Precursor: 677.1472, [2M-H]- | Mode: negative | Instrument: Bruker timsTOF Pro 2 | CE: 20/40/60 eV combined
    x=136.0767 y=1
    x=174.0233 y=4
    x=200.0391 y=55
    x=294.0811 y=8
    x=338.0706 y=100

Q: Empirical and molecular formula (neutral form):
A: C15H17NO6S
Q: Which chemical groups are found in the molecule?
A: carboxylic acid; methoxy; sulfonamide; benzene ring; furan
Q: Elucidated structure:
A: COCc1cc(C(=O)O)cc(S(=O)(=O)NCc2ccoc2C)c1
